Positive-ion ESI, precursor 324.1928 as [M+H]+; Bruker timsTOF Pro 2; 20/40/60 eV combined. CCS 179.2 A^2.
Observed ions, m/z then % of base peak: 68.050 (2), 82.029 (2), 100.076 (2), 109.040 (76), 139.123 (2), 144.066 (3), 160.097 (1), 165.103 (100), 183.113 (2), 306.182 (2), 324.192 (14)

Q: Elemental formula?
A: C16H25N3O4
Q: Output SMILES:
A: COC1CC(CC(=O)O)N(C(=O)c2cnn(CC(C)C)c2C)C1
Q: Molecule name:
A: 2-{4-methoxy-1-[5-methyl-1-(2-methylpropyl)-1H-pyrazole-4-carbonyl]pyrrolidin-2-yl}acetic acid
